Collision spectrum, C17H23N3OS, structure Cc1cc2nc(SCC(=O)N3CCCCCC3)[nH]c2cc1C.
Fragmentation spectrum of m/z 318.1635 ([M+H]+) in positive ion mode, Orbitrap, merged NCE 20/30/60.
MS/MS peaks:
[219.0588, 1.000] C11H11N2OS+;[318.1634, 0.572] C17H24N3OS+;[100.1119, 0.494] C6H14N+;[177.0479, 0.413] C9H9N2S+;[191.0635, 0.337] C10H11N2S+;[98.0961, 0.293] C6H12N+;[147.0913, 0.101] C9H11N2+;[55.0540, 0.034] C4H7+;[44.0493, 0.033] C2H6N+;[112.1117, 0.030] C7H14N+
